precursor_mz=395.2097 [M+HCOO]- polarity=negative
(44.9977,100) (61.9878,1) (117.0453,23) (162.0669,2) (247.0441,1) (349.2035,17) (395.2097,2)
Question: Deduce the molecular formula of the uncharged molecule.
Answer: C21H26N4O
Question: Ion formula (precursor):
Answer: C22H27N4O3-
Question: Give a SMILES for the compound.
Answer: CC(C)(C)C(N)C(=O)NCc1cccc(Cn2cnc3ccccc32)c1
Question: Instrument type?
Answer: Orbitrap ID-X
Question: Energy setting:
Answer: NCE 15/20/60 merged
